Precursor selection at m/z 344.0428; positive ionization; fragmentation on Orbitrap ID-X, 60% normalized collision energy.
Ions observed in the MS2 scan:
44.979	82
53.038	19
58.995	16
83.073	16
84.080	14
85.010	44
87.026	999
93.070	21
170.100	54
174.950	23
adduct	[M+H]+
formula	C13H18BrN3OS
smiles	Brc1cnc(OC2CCN(C3CCSC3)CC2)nc1
